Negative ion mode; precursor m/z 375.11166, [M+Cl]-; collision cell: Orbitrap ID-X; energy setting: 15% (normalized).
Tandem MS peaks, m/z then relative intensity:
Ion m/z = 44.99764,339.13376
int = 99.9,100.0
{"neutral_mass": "340.1423", "precursor_ion": "C19H20ClN2O4-", "fragments": "339.13376 C19H19N2O4-", "neutral_losses": "ClH (hydrogen chloride) to 339.13376", "formula": "C19H20N2O4", "groups": "amide; lactam; benzene ring", "smiles": "CCOc1cc(C(=O)Nc2ccc3c(c2)CC(=O)N3)ccc1OCC"}
